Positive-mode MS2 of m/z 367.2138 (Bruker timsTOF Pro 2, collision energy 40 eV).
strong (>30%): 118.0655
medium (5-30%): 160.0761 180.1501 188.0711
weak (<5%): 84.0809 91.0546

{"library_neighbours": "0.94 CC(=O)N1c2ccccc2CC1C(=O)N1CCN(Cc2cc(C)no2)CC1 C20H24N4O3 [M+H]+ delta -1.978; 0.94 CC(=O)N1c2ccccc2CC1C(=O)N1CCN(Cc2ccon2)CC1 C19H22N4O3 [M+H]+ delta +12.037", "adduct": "[M+H]+", "candidate_formulas": "C20H31ClN2O2 (-2.4 ppm), C21H26N4O2 (+2.6 ppm), C18H30ClF3N2 (+4.3 ppm), C14H31N4O5P (+9.1 ppm), C15H31FN4O3S (-9.7 ppm); 41 CHNOPSFCl formulas within 10 ppm", "formula": "C21H26N4O2", "fragments": "188.0711 C11H10NO2+, 180.1501 C10H18N3+, 160.0761 C10H10NO+, 118.0655 C8H8N+", "smiles": "CCn1cc(C2CCN(C(=O)C3Cc4ccccc4N3C(C)=O)CC2)cn1"}
